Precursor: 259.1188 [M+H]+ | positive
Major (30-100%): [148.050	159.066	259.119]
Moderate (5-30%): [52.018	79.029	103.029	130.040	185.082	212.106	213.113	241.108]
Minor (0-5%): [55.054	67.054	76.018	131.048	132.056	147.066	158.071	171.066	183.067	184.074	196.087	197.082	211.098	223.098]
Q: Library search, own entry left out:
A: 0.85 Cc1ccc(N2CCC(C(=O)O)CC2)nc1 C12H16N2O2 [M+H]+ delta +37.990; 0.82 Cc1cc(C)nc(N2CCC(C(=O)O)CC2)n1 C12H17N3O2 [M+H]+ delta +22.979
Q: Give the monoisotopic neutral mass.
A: 258.1117
Q: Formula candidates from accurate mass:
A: C13H14N4O2 (-0.6 ppm), C13H22OS2 (+1.2 ppm), C8H15ClN8 (+2.7 ppm), C7H20Cl2N6 (-4.4 ppm); 9 CHNOPSFCl formulas within 5 ppm
Q: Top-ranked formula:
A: C13H14N4O2
Q: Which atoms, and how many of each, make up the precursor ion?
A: C13H15N4O2+
Q: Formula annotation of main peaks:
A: 241.108 C13H13N4O+, 213.113 C12H13N4+, 212.106 C12H12N4+, 211.098 C12H11N4+, 185.082 C10H9N4+, 159.066 C8H7N4+, 130.040 C7H4N3+, 52.018 C3H2N+
Q: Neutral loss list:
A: H2O (water) to 241.108, CH2O2 (formic acid (or H2O + CO)) to 213.113
Q: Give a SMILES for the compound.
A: O=C(O)C1CCN(c2ccc3nccnc3n2)CC1
Q: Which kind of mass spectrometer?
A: Orbitrap ID-X, MSn scans merged into one pseudo-MS2
Q: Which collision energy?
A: stepped or merged NCE 20/40/45/60
